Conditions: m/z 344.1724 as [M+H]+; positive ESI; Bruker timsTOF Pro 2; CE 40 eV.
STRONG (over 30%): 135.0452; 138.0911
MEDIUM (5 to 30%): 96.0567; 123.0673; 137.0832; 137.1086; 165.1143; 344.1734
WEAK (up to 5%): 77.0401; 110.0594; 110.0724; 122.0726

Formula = C17H21N5O3
Smiles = Cc1nnc2n1CCN(C(C)C(=O)NCc1ccc3c(c1)OCO3)C2
